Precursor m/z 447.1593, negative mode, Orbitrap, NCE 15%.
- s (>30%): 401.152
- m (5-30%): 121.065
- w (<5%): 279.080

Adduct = [M+HCOO]-
Neutral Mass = 402.1613
Formula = C21H26N2O4S
Fragments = 401.152 C21H25N2O4S-
Smiles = CCc1ccc(OCCCNS(=O)(=O)c2ccc(C3CNC(=O)C3)cc2)cc1
